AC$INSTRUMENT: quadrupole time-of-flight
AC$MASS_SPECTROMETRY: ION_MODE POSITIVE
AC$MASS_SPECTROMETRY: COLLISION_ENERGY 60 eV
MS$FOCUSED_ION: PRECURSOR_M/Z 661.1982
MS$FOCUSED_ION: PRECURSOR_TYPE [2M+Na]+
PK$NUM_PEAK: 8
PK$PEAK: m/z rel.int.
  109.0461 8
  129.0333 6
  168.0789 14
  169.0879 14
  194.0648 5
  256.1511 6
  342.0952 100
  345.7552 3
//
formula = C17H18FNO2S
precursor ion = C34H36F2N2NaO4S2+
fragments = 168.0789 C10H11NNa+
groups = sulfonamide; benzene ring; pyrrolidine; aryl fluoride
smiles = O=S(=O)(Cc1ccc(F)cc1)N1CCCC1c1ccccc1
